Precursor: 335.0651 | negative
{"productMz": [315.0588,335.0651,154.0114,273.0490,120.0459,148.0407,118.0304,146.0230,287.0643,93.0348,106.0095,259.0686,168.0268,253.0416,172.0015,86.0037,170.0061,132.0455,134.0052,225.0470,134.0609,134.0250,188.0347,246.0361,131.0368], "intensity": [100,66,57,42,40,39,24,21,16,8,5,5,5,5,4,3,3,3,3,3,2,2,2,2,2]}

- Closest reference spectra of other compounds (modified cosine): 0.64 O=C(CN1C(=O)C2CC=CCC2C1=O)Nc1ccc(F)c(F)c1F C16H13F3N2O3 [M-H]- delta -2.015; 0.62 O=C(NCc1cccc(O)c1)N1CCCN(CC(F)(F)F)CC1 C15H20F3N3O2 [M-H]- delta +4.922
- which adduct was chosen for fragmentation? [M-H]-
- Best-fit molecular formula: C16H11F3N2O3
- Formula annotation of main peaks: 315.0588 C16H9F2N2O3-; 287.0643 C15H9F2N2O2-; 154.0114 C7H2F2NO-; 148.0407 C8H6NO2-; 146.0230 C6H3F3N-; 120.0459 C7H6NO-; 118.0304 C7H4NO-; 93.0348 C6H5O-
- Output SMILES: O=C(CN1C(=O)COc2ccccc21)Nc1ccc(F)c(F)c1F
- Which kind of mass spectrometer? Bruker timsTOF Pro 2
- Energy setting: stepped 20/40/60 eV
- Collision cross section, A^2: 170.2
